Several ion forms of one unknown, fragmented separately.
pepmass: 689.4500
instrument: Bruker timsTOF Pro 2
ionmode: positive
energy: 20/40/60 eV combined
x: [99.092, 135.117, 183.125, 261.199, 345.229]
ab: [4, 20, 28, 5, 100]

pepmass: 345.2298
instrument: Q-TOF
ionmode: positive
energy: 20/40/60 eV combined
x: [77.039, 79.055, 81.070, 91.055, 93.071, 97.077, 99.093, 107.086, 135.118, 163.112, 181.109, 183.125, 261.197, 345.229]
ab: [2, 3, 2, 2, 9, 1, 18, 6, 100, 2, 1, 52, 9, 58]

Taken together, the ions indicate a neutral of 344.2214 from 689.4500 as [2M+H]+, 344.2225 from 345.2298 as [M+H]+.
- Elemental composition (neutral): C19H28N4O2
- For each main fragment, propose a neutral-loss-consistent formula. from the [M+H]+ precursor, 261.197 C16H25N2O+, 183.125 C8H15N4O+, 135.118 C10H15+, 99.093 C5H11N2+, 93.071 C7H9+
- Deduced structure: Cc1nc(CN2CCN(C(=O)C3C4CC5CC(C4)CC3C5)CC2)no1
- Compound: 1-(adamantane-2-carbonyl)-4-[(5-methyl-1,2,4-oxadiazol-3-yl)methyl]piperazine
